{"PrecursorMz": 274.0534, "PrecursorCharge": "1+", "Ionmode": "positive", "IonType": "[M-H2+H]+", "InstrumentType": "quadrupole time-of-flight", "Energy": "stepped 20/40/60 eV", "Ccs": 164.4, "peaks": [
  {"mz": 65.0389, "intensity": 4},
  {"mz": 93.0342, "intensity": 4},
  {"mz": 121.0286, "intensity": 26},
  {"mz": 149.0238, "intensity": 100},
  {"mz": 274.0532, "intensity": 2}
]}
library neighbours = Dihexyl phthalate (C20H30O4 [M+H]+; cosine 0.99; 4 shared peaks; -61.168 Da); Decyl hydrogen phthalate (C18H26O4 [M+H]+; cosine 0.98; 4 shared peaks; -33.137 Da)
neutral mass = 275.0616
candidate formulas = C14H13NO3S (+0.6 ppm), C9H14ClN5OS (+3.7 ppm), C9H8F3N5O2 (-4.5 ppm), C6H12ClF2N5O3 (+7.6 ppm), C11H15Cl2N3O (+9.3 ppm); 36 CHNOPSFCl formulas within 10 ppm
formula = C14H13NO3S
smiles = C(CNC(=O)c1cccc(C(=O)O)c1)c1ccsc1
